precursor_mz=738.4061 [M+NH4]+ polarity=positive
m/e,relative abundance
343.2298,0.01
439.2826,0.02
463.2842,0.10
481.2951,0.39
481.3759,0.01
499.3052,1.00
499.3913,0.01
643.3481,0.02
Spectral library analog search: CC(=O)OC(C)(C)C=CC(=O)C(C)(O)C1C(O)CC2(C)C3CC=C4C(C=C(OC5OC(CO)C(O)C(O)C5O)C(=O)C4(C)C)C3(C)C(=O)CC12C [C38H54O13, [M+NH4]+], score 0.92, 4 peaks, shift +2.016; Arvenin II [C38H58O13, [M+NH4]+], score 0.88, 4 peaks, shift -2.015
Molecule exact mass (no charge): 720.3721
Which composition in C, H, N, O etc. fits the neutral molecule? C38H56O13
Fragment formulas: 499.3052 C30H43O6+, 481.2951 C30H41O5+, 463.2842 C30H39O4+
What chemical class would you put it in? Lipids and lipid-like molecules > Steroids and steroid derivatives > Steroidal glycosides
Biosynthetic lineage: Terpenoids / Triterpenoids / Cucurbitane triterpenoids
Structural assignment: CC(=O)OC(C)(C)C=CC(=O)C(C)(O)C1C(O)CC2(C)C3CC=C4C(CC(OC5OC(CO)C(O)C(O)C5O)C(=O)C4(C)C)C3(C)C(=O)CC12C
Name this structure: Arvenin I
Family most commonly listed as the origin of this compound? Cucurbitaceae
Which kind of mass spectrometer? Orbitrap ID-X
CE: NCE 15%
